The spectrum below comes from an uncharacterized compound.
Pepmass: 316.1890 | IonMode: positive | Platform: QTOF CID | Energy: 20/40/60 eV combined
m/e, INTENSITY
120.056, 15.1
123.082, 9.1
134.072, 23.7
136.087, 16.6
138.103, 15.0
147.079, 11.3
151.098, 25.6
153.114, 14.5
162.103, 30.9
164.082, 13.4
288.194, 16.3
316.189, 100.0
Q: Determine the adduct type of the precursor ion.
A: [M+H]+
Q: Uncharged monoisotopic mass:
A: 315.1808
Q: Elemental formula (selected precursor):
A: C15H22N7O+
Q: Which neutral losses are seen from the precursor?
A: CO (carbon monoxide) to 288.194
Q: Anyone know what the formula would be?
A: C15H21N7O
Q: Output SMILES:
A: Cc1nnc2n1CC(C(=O)Nc1cccnc1N(C)C)N(C)C2
